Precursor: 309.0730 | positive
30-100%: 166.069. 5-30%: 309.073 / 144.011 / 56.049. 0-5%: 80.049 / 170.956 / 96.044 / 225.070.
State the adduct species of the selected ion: [M+H]+
Chemical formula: C14H16N2O2S2
Unsaturation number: 8
Output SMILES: c1cncc(S(=O)(=O)N2CCC(c3ccsc3)CC2)c1
Instrument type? Orbitrap ID-X
Which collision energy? NCE 30%
